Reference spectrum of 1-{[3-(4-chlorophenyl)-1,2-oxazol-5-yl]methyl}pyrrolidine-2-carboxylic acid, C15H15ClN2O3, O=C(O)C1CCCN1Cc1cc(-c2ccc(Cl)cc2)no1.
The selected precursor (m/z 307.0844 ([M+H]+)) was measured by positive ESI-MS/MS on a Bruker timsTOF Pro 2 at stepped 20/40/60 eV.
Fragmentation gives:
[100.0767 58] [C5H10NO+],
[111.0005 29] [C6H4Cl+],
[128.0715 100] [C6H10NO2+],
[164.0268 27] [C9H7ClN+],
[192.0214 20] [C10H7ClNO+],
[233.0849 20] [C13H14ClN2+],
[261.0796 96] [C14H14ClN2O+],
[307.0848 80] [C15H16ClN2O3+]
CCS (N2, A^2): 176.8
